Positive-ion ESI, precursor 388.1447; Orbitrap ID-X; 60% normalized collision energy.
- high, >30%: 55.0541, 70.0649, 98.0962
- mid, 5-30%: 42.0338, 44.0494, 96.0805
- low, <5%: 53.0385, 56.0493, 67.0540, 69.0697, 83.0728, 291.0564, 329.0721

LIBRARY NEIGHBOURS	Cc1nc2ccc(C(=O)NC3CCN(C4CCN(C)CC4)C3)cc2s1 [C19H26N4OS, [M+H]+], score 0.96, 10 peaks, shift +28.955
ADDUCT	[M+H]+
NEUTRAL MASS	387.1374
FORMULA	C18H19ClFN7
SMILES	CN1CCC(Nc2ncc3ncnc(Nc4ccc(F)c(Cl)c4)c3n2)CC1
NAME	Falnidamol
